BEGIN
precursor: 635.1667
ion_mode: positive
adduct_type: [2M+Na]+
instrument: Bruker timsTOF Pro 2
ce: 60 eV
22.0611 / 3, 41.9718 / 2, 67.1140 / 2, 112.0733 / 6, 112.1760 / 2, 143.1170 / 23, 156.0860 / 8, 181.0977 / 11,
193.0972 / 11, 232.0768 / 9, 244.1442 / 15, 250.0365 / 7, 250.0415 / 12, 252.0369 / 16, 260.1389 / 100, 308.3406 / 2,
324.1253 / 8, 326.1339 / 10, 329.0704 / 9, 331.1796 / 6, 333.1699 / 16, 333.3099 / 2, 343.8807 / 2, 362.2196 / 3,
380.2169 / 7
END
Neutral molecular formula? C14H15ClN4O2
Moieties: amide, aniline nitrogen, benzene ring, aryl chloride
Structure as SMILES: Cc1noc(CNc2ccc(C(=O)NC3CC3)c(Cl)c2)n1
